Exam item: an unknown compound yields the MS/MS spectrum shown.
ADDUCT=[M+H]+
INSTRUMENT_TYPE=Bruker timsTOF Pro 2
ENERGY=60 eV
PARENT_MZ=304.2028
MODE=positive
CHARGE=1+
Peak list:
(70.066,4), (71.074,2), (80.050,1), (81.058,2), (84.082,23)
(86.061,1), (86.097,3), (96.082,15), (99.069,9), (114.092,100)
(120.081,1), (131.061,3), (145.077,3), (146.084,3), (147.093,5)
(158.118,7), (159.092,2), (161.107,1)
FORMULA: C17H25N3O2
SMILES: Cc1cc2ncn(CC(O)CN3CCOC(C)C3)c2cc1C
